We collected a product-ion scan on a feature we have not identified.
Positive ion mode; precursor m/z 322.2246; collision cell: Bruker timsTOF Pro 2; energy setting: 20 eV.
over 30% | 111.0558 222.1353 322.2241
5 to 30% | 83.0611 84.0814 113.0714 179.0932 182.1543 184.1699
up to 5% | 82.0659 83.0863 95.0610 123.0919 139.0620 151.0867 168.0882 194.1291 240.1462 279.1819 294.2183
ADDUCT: [M+H]+
FORMULA: C16H27N5O2
SMILES: c1c(C(=O)N2CCC(OCC3CCCC3)CC2)nnn1CCN
